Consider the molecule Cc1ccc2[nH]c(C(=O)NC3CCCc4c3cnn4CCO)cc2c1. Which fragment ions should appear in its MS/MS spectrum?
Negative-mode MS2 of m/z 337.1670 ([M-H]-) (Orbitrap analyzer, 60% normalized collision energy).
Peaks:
strong (>30%): 41.9981 [CNO-] 130.0657 [C9H8N-]
medium (5-30%): 173.0713 [C10H9N2O-]
weak (<5%): 114.0555 155.0608 [C10H7N2-]
